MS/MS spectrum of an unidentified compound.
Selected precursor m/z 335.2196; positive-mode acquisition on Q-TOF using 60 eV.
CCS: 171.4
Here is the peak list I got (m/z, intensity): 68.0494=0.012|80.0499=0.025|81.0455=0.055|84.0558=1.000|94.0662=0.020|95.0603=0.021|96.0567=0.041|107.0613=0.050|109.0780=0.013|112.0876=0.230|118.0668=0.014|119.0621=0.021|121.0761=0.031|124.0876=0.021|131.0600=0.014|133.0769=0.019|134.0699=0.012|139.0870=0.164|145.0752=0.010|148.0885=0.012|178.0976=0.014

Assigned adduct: [M+H]+. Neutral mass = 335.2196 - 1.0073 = 334.2123 Da.
We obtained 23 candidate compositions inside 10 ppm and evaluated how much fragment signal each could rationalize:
C16H26N6O2 +1.8 ppm, 100%
C11H24F2N10 -9.0 ppm, 95%
C14H25F3N6 +9.1 ppm, 94%
Note: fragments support C16H26N6O2 best. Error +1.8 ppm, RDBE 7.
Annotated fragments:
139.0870 C7H11N2O+, loss of C9H16N4O
112.0876 C5H10N3+, loss of C11H17N3O2
107.0613 C6H7N2+, loss of C10H20N4O2
84.0558 C3H6N3+, loss of C13H21N3O2
81.0455 C4H5N2+, loss of C12H22N4O2
Fragments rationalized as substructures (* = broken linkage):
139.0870 *C(*)c1cnn(CCOC)c1
112.0876 *c1c(C)nnn1CC
84.0558 *c1c(C)nnn1*
81.0455 *Cn1cc(*)cn1
Compound: CCn1nnc(C)c1CNC1CCOC1c1cnn(CCOC)c1; Formula: C16H26N6O2
Stereoisomers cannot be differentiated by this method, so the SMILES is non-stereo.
